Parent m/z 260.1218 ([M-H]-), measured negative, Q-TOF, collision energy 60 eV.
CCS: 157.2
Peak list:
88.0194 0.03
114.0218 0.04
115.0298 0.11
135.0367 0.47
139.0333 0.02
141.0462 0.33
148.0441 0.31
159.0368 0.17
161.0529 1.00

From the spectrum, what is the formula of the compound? C14H16FN3O
SMILES: C1CCCN1C(=O)CCc1nc2c(F)cccc2[nH]1
